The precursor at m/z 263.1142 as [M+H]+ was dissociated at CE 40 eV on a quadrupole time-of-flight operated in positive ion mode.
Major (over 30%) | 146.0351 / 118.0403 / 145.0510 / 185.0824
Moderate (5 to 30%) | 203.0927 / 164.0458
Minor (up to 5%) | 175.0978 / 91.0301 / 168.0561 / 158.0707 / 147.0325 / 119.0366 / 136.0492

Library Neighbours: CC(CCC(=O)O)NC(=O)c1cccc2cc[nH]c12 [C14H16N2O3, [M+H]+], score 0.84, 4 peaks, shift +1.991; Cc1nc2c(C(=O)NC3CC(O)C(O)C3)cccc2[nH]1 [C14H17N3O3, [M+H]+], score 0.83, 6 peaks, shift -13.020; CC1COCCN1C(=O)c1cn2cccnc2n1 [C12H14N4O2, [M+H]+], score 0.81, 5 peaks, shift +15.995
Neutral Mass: 262.1066
Formula: C12H14N4O3
Smiles: CCC(NC(=O)c1ccnc2[nH]cnc12)C(=O)OC
